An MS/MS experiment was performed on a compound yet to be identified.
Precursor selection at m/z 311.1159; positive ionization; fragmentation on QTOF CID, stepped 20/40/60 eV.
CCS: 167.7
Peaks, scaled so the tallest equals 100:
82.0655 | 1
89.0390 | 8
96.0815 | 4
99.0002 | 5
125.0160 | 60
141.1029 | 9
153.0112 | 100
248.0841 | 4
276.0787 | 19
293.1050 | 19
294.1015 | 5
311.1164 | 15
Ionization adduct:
[M+H]+
Theoretical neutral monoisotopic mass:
310.1084
Formula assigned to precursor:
C15H20ClN2O3+
Base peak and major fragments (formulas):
293.1050 C15H18ClN2O2+; 276.0787 C15H15ClNO2+; 153.0112 C8H6ClO+; 141.1029 C7H13N2O+; 125.0160 C7H6Cl+
What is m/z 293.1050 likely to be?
C15H18ClN2O2+
What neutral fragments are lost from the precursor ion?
H2O (water) to 293.1050
Marker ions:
125.0160 = chlorobenzyl
Formula:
C15H19ClN2O3
How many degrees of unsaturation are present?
7
Functional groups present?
amide, alcohol, benzene ring, piperidine, aryl chloride
Structure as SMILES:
N1(C(=O)c2cccc(Cl)c2C)CCCC(O)(CC(N)=O)C1
